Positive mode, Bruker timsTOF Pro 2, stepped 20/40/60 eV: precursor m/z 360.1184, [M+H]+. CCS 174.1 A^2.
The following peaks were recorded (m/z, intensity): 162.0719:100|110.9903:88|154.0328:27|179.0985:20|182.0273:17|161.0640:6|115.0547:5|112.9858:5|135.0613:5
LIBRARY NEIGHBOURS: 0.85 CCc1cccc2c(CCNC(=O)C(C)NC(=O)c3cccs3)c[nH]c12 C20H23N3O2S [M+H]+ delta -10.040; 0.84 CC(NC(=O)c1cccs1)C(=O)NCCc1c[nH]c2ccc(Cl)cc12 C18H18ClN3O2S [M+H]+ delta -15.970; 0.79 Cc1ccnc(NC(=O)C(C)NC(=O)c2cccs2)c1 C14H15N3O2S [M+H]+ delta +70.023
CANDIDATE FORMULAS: C13H13F4N7O (-1.8 ppm), C18H18FN3O2S (+2.1 ppm), C14H14FN9S (+9.6 ppm); 93 CHNOPSFCl formulas within 10 ppm
FORMULA: C18H18FN3O2S
GROUPS: amide; benzene ring; indole; thiophene; aryl fluoride
SMILES: CC(NC(=O)c1cccs1)C(=O)NCCc1c[nH]c2cc(F)ccc12
NAME: N-[2-(6-fluoro-1H-indol-3-yl)ethyl]-2-[(thiophen-2-yl)formamido]propanamide
